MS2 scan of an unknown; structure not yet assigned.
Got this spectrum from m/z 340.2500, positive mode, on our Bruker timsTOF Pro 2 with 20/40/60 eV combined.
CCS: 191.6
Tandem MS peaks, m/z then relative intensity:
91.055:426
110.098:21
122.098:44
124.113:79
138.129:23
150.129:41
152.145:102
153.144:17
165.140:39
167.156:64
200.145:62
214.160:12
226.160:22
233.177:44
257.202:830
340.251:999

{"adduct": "[M+H]+", "formula": "C20H29N5", "smiles": "Cn1cnnc1CN1CCC2(CCN(Cc3ccccc3)CC2)CC1", "name": "3-benzyl-9-[(4-methyl-4H-1,2,4-triazol-3-yl)methyl]-3,9-diazaspiro[5.5]undecane"}
